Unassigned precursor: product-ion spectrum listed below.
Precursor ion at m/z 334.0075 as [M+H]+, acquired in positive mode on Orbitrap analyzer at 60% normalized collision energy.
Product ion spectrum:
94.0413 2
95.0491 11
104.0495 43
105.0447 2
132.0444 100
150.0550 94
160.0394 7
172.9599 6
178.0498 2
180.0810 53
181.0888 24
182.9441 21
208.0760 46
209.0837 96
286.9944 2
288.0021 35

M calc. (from [M+H]+): 334.0075 - 1.0073 = 333.0002 Da
The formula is C15H12BrNO3 (+0.5 ppm, RDBE 10).
Fragment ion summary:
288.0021 C14H11BrNO+, loss of formic acid (or H2O + CO) (CH2O2)
209.0837 C14H11NO+, loss of CH2BrO2
208.0760 C14H10NO+, loss of CH3BrO2
180.0810 C13H10N+, loss of C2H3BrO3
150.0550 C8H8NO2+, loss of C7H5BrO
132.0444 C8H6NO+, loss of C7H7BrO2
104.0495 C7H6N+, loss of C8H7BrO3
Compound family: Benzophenones
On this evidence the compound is Bromfenac (C15H12BrNO3), SMILES Nc1c(CC(=O)O)cccc1C(=O)c1ccc(Br)cc1.
